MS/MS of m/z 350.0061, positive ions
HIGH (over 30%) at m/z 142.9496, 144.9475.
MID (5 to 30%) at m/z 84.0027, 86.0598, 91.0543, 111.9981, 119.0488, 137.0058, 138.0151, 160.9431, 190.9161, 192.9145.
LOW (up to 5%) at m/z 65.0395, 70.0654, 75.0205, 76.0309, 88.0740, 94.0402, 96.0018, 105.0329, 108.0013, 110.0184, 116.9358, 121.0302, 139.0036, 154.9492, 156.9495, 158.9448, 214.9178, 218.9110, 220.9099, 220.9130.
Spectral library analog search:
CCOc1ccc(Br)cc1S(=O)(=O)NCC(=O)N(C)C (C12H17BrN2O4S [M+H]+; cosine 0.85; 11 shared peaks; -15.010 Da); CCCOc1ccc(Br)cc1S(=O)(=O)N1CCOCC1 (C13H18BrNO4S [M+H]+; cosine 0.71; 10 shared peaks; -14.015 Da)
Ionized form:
[M+H]+
MolecularFormula:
C12H16BrNO4S
Which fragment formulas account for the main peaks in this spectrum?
142.9496 C5H4Br+; 137.0058 C7H5OS+; 91.0543 C7H7+
Which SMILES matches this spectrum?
CCOc1ccc(Br)cc1S(=O)(=O)N1CCOCC1
Instrument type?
Bruker timsTOF Pro 2
Collision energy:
60 eV
CCS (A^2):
162.4
